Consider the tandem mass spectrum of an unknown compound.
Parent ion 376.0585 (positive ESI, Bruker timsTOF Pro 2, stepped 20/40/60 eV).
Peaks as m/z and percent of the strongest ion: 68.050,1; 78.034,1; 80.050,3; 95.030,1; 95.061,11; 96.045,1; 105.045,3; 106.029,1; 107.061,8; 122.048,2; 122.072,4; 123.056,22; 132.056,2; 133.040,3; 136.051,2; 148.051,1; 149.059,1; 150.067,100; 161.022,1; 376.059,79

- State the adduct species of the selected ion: [M+H]+
- Calc. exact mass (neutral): 375.0501
- Formula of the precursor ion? C14H13F3N3O4S+
- Assign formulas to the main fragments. 133.040 C7H5N2O+, 123.056 C6H7N2O+, 122.072 C6H8N3+
- Peak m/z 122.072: C6H8N3+
- Fragment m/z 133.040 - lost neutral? C7H8F3NO3S
- Anyone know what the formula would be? C14H12F3N3O4S
- What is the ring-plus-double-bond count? 9
- Functional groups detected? sulfonamide, benzene ring, pyrimidine, trifluoromethyl
- Name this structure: 7-[3-(trifluoromethoxy)benzenesulfonyl]-3H,4H,5H,6H,7H,8H-pyrido[3,4-d]pyrimidin-4-one
- Deduced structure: O=c1[nH]cnc2c1CCN(S(=O)(=O)c1cccc(OC(F)(F)F)c1)C2
